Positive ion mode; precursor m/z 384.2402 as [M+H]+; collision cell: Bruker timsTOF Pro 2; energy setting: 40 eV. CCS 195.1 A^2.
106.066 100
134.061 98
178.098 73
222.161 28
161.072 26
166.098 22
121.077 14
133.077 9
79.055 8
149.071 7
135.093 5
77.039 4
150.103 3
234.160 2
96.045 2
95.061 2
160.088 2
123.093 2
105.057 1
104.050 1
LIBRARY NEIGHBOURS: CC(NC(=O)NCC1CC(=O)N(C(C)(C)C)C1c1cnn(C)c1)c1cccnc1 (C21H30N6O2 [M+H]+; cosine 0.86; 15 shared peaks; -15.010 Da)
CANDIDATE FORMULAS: C13H31ClFN9O (+1.3 ppm), C21H29N5O2 (+2.1 ppm), C19H34N3O3P (-2.2 ppm), C15H34ClN5O4 (+7.8 ppm), C18H30F5N3 (-8.0 ppm); 35 CHNOPSFCl formulas within 10 ppm
FORMULA: C21H29N5O2
GROUPS: amide; lactam; pyrazole
SMILES: Cn1cc(C2C(CNC(=O)c3cc[nH]c3C3CC3)CC(=O)N2C(C)(C)C)cn1
